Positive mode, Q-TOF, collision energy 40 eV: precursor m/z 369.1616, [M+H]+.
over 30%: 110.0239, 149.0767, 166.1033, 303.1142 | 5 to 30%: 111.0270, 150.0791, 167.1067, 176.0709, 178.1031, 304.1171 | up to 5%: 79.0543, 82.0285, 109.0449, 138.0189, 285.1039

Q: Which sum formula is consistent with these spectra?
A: C21H21FN2O3
Q: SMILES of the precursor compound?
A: CC1c2ccc(F)cc2CCN1C(=O)CN1C(=O)C2C3C=CC(C3)C2C1=O
